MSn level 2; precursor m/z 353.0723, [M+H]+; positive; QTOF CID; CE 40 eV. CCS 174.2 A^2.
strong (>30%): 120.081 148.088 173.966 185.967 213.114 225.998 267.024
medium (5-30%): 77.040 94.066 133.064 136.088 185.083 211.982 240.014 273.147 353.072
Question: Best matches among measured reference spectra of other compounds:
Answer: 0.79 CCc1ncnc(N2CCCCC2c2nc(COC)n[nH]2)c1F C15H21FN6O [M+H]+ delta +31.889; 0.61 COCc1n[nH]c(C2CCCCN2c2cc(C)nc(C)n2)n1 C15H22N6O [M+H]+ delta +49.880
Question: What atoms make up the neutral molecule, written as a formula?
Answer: C13H17BrN6O
Question: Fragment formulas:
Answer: 273.147 C13H17N6O+; 225.998 C8H9BrN3+; 185.967 C5H5BrN3+; 173.966 C4H5BrN3+; 148.088 C8H10N3+
Question: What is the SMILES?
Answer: COCc1n[nH]c(C2CCCCN2c2ncncc2Br)n1
